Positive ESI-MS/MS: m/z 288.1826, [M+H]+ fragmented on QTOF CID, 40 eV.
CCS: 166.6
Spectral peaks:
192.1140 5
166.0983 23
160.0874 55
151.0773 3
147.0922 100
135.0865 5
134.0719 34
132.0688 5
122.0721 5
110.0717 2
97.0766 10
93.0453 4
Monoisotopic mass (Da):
287.1746
Propose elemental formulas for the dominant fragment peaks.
160.0874 C9H10N3+; 147.0922 C9H11N2+; 134.0719 C7H8N3+
Note: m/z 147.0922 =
C9H11N2+
Based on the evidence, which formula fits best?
C15H21N5O
Translate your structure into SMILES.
COC1CC(c2nc(C)c(C)[nH]2)N(c2nccc(C)n2)C1
